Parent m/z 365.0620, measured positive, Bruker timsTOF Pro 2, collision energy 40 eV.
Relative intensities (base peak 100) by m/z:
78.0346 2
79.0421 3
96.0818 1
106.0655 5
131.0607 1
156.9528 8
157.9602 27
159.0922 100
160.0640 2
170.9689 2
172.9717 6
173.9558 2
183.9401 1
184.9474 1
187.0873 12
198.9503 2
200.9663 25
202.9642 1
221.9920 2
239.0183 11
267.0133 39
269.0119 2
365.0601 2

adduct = [M+H]+
neutral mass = 364.0535
precursor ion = C15H18BrN4O2+
fragments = 267.0133 C11H12BrN2O+; 159.0922 C10H11N2+; 157.9602 C5H5BrN+
formula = C15H17BrN4O2
rdbe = 9
groups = amide, pyridine, aryl bromide
smiles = CCc1nc(C2(NC(=O)c3ccncc3Br)CCCC2)no1
